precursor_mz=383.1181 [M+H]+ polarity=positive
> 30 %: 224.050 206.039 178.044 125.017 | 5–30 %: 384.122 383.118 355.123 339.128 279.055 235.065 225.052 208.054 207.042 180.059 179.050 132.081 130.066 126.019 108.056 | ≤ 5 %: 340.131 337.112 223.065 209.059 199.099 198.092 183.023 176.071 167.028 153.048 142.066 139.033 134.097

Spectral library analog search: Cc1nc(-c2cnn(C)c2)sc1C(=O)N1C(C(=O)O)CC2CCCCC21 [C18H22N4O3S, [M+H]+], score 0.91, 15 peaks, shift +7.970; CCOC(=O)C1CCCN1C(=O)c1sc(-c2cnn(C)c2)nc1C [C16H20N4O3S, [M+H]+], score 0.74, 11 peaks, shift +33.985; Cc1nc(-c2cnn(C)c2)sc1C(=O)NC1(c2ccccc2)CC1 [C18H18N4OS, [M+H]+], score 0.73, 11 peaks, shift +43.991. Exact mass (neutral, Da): 382.1100. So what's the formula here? C19H18N4O3S. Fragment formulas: 206.039 C9H8N3OS+; 180.059 C8H10N3S+; 178.044 C8H8N3S+; 132.081 C9H10N+; 125.017 C5H5N2S+. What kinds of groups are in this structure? carboxylic acid, amide, benzene ring, pyrazole, thiazole. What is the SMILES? Cc1nc(-c2cnn(C)c2)sc1C(=O)N1Cc2ccccc2CC1C(=O)O. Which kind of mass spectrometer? Bruker timsTOF Pro 2. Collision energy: 40 eV. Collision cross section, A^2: 195.2.
